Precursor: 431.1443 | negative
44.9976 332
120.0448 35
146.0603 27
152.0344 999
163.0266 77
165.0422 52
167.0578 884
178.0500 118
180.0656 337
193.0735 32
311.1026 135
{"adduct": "[M+HCOO]-", "candidate_formulas": "C14H27ClN2O8 (+1.3 ppm), C17H32Cl2O3S (+3.0 ppm), C20H22N2O6 (-4.4 ppm); 57 CHNOPSFCl formulas within 5 ppm", "formula": "C20H22N2O6", "precursor_ion": "C21H23N2O8-", "fragments": "311.1026 C17H15N2O4-; 180.0656 C9H10NO3-; 178.0500 C9H8NO3-; 167.0578 C8H9NO3-; 165.0422 C8H7NO3-; 163.0266 C8H5NO3-; 120.0448 C7H6NO-; 44.9976 CHO2-", "groups": "amide; methoxy; carbamate; benzene ring", "smiles": "COc1cc(N2CC(CNC(=O)c3ccccc3)OC2=O)cc(OC)c1OC", "instrument": "Orbitrap ID-X", "collision_energy": "NCE 60"}
